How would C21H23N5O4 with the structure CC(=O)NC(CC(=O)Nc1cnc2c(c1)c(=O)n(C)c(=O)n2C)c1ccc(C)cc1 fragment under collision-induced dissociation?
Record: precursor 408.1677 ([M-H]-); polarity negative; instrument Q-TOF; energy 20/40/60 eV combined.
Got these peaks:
# big peaks
190.050,205.074 [C9H9N4O2-],408.168 [C21H22N5O4-]
# mid-size peaks
366.157 [C19H20N5O3-]
# small peaks
133.029,247.084 [C11H11N4O3-],349.131 [C19H17N4O3-]
Ion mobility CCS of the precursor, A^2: 207.3
